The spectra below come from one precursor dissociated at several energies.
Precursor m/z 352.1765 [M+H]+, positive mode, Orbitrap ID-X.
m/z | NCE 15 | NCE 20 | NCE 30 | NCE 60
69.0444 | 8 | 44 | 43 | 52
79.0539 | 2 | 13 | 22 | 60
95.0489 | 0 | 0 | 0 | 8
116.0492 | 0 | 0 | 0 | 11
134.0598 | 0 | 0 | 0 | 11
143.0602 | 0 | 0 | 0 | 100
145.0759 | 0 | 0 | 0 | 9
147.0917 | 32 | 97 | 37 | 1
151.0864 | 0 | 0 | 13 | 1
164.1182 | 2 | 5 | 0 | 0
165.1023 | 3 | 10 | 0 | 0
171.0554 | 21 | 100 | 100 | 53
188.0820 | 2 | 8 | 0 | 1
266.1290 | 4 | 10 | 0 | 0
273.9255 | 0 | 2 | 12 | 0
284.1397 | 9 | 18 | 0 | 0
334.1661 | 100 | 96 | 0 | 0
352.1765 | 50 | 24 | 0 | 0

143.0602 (C9H7N2+) becomes the base peak at high energy, while 334.1661 (C19H20N5O+) holds that role at low energy.
Fragments: 334.1661 C19H20N5O+, 284.1397 C16H18N3O2+, 266.1290 C16H16N3O+, 171.0554 C10H7N2O+, 151.0864 C8H11N2O+, 147.0917 C9H11N2+, 143.0602 C9H7N2+, 134.0598 C8H8NO+
Formula: C19H21N5O2
Smiles: O=C(NC1CC(Cn2cccn2)CC1O)c1cccc(-c2ccn[nH]2)c1
